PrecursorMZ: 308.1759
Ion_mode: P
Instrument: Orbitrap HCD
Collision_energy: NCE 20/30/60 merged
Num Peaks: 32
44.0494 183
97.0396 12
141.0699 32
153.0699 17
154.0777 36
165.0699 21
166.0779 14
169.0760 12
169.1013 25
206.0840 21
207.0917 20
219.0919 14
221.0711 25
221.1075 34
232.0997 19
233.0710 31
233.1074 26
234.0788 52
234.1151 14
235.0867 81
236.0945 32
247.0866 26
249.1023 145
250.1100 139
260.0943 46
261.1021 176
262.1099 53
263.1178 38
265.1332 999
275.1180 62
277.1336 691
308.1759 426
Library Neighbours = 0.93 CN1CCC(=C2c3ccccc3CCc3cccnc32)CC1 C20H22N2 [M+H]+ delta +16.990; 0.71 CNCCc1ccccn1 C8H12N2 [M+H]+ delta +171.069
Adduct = [M+H]+
Formula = C19H21N3O
Neutral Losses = CH5N (methylamine) to 277.1336
Class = Organoheterocyclic compounds > Benzazepines
Name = Alcaftadine
Smiles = CN1CCC(=C2c3ccccc3CCn3c(C=O)cnc32)CC1
